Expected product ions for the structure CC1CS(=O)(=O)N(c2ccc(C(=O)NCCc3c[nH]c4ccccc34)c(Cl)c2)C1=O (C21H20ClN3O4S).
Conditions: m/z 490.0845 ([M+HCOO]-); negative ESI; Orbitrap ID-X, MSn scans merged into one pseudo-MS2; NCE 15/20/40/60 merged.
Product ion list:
strong (>30%): 380.1169 [C21H19ClN3O2-] 194.0374 [C10H9ClNO-] 41.9983 [CNO-]
medium (5-30%): 462.0901 193.0298 158.0609 [C10H8NO-] 80.9649 55.0188 [C3H3O-] 44.9976
weak (<5%): 249.0431 [C12H10ClN2O2-] 237.0431 [C11H10ClN2O2-] 207.0451 201.0664 [C11H9N2O2-] 185.0717 [C11H9N2O-] 159.0924 [C10H11N2-]
